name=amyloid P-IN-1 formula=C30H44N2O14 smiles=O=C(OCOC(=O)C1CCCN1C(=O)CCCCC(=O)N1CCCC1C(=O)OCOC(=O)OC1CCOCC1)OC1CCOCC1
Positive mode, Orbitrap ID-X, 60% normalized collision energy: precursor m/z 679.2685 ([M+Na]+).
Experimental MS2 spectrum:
over 30%: 266.100
5 to 30%: 70.065, 138.052, 169.047, 248.089, 363.154
